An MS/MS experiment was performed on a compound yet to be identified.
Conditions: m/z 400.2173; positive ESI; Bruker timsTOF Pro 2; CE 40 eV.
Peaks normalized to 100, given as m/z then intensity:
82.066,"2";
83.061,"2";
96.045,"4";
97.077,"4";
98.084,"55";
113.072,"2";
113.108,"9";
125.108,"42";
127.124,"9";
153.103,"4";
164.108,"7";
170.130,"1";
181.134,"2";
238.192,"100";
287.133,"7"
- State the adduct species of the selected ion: [M+H]+
- Which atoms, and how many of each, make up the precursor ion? C21H30N5OS+
- Composition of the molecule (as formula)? C21H29N5OS
- Unsaturation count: 10
- What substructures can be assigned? amide, tertiary amine, benzene ring, piperazine
- Which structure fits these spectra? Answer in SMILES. C1(NC(=O)C(C)N2CCN(Cc3nnc(-c4ccccc4)s3)CC2)CCCC1
